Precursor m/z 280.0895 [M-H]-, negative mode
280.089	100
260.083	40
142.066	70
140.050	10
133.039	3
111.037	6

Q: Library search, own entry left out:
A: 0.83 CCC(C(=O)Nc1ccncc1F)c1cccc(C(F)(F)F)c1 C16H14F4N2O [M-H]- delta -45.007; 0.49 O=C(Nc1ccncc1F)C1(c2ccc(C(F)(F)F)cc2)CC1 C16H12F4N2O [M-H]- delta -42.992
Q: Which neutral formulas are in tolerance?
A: C10H20ClN3O2S (+1.1 ppm), C16H12FN3O (+1.2 ppm), C15H17ClFNO (-5.3 ppm), C10H14F3N3O3 (-6.9 ppm), C9H17FN3O4P (+9.6 ppm); 25 CHNOPSFCl formulas within 10 ppm
Q: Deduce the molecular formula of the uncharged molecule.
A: C16H12FN3O
Q: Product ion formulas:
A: 260.083 C16H10N3O-; 142.066 C10H8N-; 140.050 C10H6N-; 133.039 C7H5N2O-; 111.037 C5H4FN2-
Q: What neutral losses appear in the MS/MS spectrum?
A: FH (hydrogen fluoride) to 260.083
Q: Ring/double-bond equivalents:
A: 12
Q: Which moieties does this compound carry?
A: amide, nitrile, benzene ring, pyridine, aryl fluoride
Q: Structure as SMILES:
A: N#Cc1ccc(C2(C(=O)Nc3ccncc3F)CC2)cc1
Q: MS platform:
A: Bruker timsTOF Pro 2
Q: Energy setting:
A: stepped 20/40/60 eV
Q: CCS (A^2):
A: 164.4
